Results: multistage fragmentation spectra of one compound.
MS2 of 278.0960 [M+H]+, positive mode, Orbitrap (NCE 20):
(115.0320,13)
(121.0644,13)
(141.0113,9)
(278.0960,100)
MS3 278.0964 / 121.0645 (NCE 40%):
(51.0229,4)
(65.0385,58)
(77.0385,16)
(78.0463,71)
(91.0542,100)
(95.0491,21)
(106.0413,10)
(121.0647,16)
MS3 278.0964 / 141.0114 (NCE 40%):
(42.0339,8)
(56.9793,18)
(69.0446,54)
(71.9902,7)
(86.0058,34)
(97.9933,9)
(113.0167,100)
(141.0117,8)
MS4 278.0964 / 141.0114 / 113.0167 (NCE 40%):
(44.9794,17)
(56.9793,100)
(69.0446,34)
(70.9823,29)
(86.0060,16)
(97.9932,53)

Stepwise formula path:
C13H16N3O2S+, minus C5H7N3OS gives C8H9O+
C13H16N3O2S+, minus C8H11NO gives C5H5N2OS+, minus CO gives C4H5N2S+
Give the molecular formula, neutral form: C13H15N3O2S. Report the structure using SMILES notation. CNc1ncc(C(=O)NCc2cccc(OC)c2)s1.
